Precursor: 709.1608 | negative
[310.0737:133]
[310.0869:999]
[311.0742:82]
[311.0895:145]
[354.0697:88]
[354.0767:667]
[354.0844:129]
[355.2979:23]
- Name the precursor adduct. [2M-H]-
- Formula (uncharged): C14H17N3O6S
- Major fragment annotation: 354.0767 C14H16N3O6S-; 310.0869 C13H16N3O4S-
- How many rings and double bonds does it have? 8
- Putative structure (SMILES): COc1ccc(S(=O)(=O)Nc2cn(C)nc2OC)cc1CC(=O)O
- Instrument: Bruker timsTOF Pro 2
- Which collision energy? 20 eV
- CCS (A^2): 252.5
